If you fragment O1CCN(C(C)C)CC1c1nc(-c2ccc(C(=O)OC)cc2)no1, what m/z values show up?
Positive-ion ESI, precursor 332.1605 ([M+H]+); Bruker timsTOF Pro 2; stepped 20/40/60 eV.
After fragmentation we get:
86.0607:80[C4H8NO+] 128.1074:61[C7H14NO+] 162.0554:8 177.0664:2[C9H9N2O2+] 290.1143:17[C14H16N3O4+] 332.1614:100[C17H22N3O4+]
CCS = 192.5
